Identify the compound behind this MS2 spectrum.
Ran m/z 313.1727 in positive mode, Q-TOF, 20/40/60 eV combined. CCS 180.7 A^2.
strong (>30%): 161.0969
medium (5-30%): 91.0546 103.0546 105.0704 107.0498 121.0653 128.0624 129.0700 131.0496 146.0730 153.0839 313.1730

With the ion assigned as [M+H]+, the free molecule has mass 313.1727 - 1.0073 = 312.1654.
Tolerance 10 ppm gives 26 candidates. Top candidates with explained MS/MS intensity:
C17H26FO2P -0.1 ppm, 100%
C11H20N8O3 -1.3 ppm, 100%
C16H22F2N2O2 +1.6 ppm, 100%
C19H21FN2O +5.2 ppm, 100%
C16H25FN2OS -5.6 ppm, 100%
On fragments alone C16H22F2N2O2 and C11H20N8O3 are a draw. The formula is C16H22F2N2O2 (+1.6 ppm, RDBE 6).
Proposed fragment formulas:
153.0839 C5H11F2N2O+, loss of C11H12O
146.0730 C10H10O+, loss of C6H13F2N2O
131.0496 C9H7O+, loss of C7H16F2N2O
129.0700 C10H9+, loss of C6H14F2N2O2
128.0624 C10H8+, loss of C6H15F2N2O2
121.0653 C8H9O+, loss of C8H14F2N2O
91.0546 C7H7+, loss of C9H16F2N2O2; benzyl/tropylium
Cleaved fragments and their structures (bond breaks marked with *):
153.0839 *N(C)CC(=O)NCC(F)F
146.0730 *Oc1cccc(C2CC(*)C2)c1
129.0700 *c1cccc(C2CC(*)C2)c1
128.0624 *c1cccc(C2CC(*)C2)c1
The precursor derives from N-(2,2-difluoroethyl)-2-{methyl[(1r,3r)-3-(3-methoxyphenyl)cyclobutyl]amino}acetamide (C16H22F2N2O2), SMILES COc1cccc(C2CC(N(C)CC(=O)NCC(F)F)C2)c1.
Because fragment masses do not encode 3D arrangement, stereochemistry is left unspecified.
